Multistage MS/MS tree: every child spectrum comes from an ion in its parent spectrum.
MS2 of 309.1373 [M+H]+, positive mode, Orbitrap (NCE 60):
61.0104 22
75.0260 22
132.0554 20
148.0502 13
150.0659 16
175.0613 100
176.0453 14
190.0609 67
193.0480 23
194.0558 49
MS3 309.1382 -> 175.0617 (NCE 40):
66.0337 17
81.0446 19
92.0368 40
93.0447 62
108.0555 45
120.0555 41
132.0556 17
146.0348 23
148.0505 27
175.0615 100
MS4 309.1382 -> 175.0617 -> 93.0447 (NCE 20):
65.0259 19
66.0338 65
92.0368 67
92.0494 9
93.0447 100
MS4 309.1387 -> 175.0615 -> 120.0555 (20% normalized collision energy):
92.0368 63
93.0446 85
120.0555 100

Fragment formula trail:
C14H21N4O2S+ -(C6H14OS)-> C8H7N4O+ -(C2HNO)-> C6H6N3+
formula: C14H20N4O2S
smiles: COc1c(C(=O)NCCSC(C)C)cnc2c1cnn2C
